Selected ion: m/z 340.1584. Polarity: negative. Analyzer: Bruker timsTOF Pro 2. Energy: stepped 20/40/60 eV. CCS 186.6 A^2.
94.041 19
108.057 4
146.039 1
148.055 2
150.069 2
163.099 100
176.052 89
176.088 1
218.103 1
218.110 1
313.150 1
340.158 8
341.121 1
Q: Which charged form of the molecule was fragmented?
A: [M-H]-
Q: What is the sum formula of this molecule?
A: C18H20FN5O
Q: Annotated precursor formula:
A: C18H19FN5O-
Q: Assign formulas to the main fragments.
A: 176.052 C10H7FNO-, 163.099 C8H11N4-, 108.057 C5H6N3-, 94.041 C4H4N3-
Q: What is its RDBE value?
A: 11
Q: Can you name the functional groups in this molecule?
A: urea, benzene ring, piperazine, aryl fluoride
Q: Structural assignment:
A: O=C(NC1CC1c1ccc(F)cc1)N1CCN(c2cnccn2)CC1
Q: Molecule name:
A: N-[(1R,2S)-2-(4-fluorophenyl)cyclopropyl]-4-(pyrazin-2-yl)piperazine-1-carboxamide
